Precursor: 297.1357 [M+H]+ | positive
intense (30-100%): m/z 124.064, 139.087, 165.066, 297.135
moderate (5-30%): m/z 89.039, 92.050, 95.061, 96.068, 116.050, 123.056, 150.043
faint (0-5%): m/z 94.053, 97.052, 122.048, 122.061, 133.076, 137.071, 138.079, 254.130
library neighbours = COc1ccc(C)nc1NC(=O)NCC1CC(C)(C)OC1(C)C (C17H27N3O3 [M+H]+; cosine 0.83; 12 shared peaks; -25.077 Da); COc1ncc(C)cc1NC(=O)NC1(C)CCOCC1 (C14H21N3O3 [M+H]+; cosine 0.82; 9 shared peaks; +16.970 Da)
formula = C16H16N4O2
precursor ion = C16H17N4O2+
fragments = 165.066 C8H9N2O2+, 139.087 C7H11N2O+, 124.064 C6H8N2O+, 116.050 C8H6N+, 92.050 C6H6N+
smiles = COc1ccc(C)nc1NC(=O)NCc1cccc(C#N)c1
instrument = Bruker timsTOF Pro 2
collision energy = stepped 20/40/60 eV
ccs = 173.3
